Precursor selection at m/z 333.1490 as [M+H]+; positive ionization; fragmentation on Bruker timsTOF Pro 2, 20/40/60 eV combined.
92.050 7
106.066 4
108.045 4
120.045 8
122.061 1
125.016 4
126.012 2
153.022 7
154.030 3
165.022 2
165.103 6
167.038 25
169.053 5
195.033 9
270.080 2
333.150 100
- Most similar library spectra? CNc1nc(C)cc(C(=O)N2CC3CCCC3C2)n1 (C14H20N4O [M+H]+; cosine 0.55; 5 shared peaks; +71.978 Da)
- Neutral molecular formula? C17H21ClN4O
- What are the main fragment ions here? 195.033 C9H8ClN2O+; 167.038 C8H8ClN2+; 120.045 C7H6NO+
- Anything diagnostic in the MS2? 125.016 = chlorobenzyl
- Compound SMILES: CN(C)Cc1ccc(C(=O)Nc2cccc(Cl)c2N(C)C)cn1
